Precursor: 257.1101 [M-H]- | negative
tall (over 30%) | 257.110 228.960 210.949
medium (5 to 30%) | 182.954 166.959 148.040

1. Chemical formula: C12H16F2N2O2
2. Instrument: Orbitrap ID-X
3. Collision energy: NCE 20
